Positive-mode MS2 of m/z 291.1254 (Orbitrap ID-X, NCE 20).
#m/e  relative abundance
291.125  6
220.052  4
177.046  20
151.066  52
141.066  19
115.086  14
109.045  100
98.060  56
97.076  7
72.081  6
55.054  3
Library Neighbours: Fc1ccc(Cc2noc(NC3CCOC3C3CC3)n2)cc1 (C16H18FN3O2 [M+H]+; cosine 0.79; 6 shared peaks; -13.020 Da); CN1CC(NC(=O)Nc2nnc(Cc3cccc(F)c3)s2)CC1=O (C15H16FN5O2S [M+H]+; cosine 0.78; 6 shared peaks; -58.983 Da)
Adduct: [M+H]+
Candidate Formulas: C6H17ClF2N8O (-0.2 ppm), C14H15FN4O2 (+0.8 ppm), C13H22O5S (-2.3 ppm), C11H16F2N4O3 (-3.2 ppm); 14 CHNOPSFCl formulas within 5 ppm
Formula: C14H15FN4O2
Precursor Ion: C14H16FN4O2+
Smiles: O=C(Nc1nc(Cc2ccc(F)cc2)no1)N1CCCC1
Name: N-{3-[(4-fluorophenyl)methyl]-1,2,4-oxadiazol-5-yl}pyrrolidine-1-carboxamide
